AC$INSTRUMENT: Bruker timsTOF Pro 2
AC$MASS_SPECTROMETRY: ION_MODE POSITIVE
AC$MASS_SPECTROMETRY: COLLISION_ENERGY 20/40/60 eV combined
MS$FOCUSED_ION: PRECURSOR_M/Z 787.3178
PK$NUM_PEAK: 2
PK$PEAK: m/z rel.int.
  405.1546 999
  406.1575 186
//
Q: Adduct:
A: [2M+Na]+
Q: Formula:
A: C20H22N4O4
Q: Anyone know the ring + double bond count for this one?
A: 12
